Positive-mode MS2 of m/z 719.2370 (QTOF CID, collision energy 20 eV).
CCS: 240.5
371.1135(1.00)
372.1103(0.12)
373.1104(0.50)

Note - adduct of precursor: [2M+Na]+. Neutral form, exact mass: 348.1241. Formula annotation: C18H21ClN2O3.
